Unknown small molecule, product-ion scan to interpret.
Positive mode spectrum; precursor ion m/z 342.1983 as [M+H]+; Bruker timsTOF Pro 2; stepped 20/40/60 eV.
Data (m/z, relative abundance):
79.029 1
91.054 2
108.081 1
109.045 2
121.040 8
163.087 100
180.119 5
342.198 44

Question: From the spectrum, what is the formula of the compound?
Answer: C20H24FN3O
Question: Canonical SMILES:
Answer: CC1CCc2n[nH]c(C(=O)N3CC(c4ccc(F)cc4)CC3C)c2C1
